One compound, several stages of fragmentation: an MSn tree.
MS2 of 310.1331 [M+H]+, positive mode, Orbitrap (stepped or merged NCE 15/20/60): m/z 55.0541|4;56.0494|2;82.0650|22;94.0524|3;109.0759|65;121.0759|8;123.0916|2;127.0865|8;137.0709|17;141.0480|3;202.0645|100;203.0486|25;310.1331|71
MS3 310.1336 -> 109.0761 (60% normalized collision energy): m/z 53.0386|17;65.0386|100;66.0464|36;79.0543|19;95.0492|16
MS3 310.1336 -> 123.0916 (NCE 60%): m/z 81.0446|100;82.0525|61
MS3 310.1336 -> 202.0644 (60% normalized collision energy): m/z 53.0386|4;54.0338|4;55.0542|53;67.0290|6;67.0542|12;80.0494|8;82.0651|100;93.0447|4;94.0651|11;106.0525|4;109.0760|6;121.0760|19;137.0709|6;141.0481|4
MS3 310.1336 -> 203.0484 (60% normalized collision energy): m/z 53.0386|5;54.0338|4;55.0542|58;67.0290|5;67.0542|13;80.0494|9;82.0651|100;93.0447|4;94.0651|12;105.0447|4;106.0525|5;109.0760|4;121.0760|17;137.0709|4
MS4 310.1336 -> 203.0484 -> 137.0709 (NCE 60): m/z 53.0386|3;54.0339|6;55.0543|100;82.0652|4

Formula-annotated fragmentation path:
C13H20N5O2S+ -(C7H11N3O2S)-> C6H9N2+
C13H20N5O2S+ -(C6H9N3O2S)-> C7H11N2+
C13H20N5O2S+ -(C6H8N2)-> C7H12N3O2S+
{"formula": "C13H19N5O2S", "smiles": "[nH]1nc(CC)cc1CNS(=O)(=O)c1cn2c(n1)CCCC2"}
